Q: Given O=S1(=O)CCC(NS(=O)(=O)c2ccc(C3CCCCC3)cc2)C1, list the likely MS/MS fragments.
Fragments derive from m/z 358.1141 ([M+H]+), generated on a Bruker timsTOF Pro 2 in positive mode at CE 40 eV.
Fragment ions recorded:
|Ion m/z|rel_int|annotation|
|:---|:---|:---|
|187.1235|0.50||
|159.1180|0.95|C12H15+|
|131.0847|0.23|C10H11+|
|117.0706|0.43|C9H9+|
|105.0691|0.33|C8H9+|
|91.0543|1.00|C7H7+|
|81.0706|0.04|C6H9+|
|79.0558|0.08|C6H7+|
Collision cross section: 187.8
